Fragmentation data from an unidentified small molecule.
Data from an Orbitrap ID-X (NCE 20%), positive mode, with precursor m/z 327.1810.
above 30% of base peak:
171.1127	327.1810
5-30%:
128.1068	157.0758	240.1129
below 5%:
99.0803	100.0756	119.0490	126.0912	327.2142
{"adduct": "[M+H]+", "formula": "C18H22N4O2", "smiles": "Cc1ccc(-c2nc(C#N)c(NCCCN3CCOCC3)o2)cc1"}
